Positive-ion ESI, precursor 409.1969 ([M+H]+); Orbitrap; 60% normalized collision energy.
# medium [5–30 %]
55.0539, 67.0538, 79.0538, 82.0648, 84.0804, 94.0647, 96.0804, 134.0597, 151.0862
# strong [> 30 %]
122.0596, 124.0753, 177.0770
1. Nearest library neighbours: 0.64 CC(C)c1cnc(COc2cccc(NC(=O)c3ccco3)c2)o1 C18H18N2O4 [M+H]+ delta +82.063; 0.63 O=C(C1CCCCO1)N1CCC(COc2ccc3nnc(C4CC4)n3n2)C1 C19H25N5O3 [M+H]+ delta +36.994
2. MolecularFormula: C21H24N6O3
3. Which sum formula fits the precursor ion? C21H25N6O3+
4. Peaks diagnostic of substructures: 84.0804 = tetrahydropyridinium (piperidine type)
5. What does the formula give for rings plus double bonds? 13
6. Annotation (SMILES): C1(Oc2ncc(-c3cnn(C)c3)cn2)CCN(C(=O)c2noc3c2CCCC3)CC1
